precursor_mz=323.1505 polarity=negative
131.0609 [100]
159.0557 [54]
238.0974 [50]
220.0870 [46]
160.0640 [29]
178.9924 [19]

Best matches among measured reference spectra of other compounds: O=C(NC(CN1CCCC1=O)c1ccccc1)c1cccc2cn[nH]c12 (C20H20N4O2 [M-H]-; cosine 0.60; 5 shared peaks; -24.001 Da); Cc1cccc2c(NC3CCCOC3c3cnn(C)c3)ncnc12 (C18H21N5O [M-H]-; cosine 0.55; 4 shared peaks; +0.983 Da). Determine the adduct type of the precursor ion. [M-H]-. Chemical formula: C18H20N4O2. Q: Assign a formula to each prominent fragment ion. 238.0974 C14H12N3O-; 159.0557 C9H7N2O-; 131.0609 C8H7N2-. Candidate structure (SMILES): CC(N)CC(=O)Nc1ccc2c(c1)CCN2C(=O)c1cccnc1. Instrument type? Orbitrap ID-X. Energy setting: 60% (normalized).
